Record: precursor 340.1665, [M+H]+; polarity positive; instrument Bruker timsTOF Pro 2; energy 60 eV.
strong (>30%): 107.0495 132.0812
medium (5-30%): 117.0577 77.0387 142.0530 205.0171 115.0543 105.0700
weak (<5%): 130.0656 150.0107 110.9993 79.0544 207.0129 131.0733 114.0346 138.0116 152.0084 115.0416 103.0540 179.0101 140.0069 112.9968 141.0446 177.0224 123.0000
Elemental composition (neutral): C19H21N3O3. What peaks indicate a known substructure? 107.0495 = hydroxybenzyl, 77.0387 = phenyl. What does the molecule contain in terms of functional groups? amide; aniline nitrogen; benzene ring. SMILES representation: NC(=O)COc1ccc(CNC(=O)CN2CCc3ccccc32)cc1.
